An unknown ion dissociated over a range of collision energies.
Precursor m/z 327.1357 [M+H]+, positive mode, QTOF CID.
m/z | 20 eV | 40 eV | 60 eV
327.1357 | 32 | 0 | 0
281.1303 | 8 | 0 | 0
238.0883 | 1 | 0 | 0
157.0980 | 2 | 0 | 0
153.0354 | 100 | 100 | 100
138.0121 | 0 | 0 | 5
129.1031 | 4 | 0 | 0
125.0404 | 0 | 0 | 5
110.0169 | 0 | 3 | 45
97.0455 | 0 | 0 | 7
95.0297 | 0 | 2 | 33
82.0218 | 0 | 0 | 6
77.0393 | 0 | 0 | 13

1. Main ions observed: 153.0354 C8H6FO2+; 110.0169 C6H3FO+; 95.0297 C6H4F+
2. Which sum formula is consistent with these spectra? C15H19FN2O5
3. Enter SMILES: OC1CN(C(=O)c2ccc(OC)cc2F)CC1N(C)CC(=O)O
